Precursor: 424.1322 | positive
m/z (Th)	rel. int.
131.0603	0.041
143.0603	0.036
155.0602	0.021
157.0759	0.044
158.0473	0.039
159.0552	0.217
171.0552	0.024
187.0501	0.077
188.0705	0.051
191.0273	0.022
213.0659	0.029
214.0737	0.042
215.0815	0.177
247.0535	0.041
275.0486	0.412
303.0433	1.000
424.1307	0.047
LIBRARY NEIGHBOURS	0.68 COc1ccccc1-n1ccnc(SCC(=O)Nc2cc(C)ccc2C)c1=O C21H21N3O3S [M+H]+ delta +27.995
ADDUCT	[M+H]+
FORMULA	C22H21N3O4S
PRECURSOR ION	C22H22N3O4S+
SMILES	Cc1ccc(NC(=O)CSc2nccn(-c3ccc4c(c3)OCCO4)c2=O)c(C)c1
INSTRUMENT	Orbitrap ID-X, MSn scans merged into one pseudo-MS2
COLLISION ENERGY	stepped or merged NCE 15/20/40/60
